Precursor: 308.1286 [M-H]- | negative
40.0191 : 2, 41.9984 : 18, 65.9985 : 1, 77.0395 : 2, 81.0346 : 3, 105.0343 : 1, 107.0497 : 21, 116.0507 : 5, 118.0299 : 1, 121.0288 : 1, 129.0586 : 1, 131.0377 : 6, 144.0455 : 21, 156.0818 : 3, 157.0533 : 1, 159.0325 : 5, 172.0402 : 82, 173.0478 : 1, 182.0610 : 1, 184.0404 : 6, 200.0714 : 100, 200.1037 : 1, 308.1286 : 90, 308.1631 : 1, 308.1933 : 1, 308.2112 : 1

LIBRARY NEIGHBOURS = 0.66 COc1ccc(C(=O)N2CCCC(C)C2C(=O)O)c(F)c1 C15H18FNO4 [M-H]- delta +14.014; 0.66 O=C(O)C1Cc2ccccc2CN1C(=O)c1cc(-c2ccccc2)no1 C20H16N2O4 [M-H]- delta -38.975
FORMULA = C19H19NO3
FRAGMENTS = 200.0714 C12H10NO2-; 172.0402 C10H6NO2-; 159.0325 C9H5NO2-; 156.0818 C11H10N-; 144.0455 C9H6NO-; 131.0377 C8H5NO-; 116.0507 C8H6N-; 107.0497 C7H7O-
SMILES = O=c1c(CCCOCc2ccccc2)c(O)[nH]c2ccccc12
INSTRUMENT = Orbitrap ID-X, MSn scans merged into one pseudo-MS2
COLLISION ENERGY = merged NCE 20/40/45/60
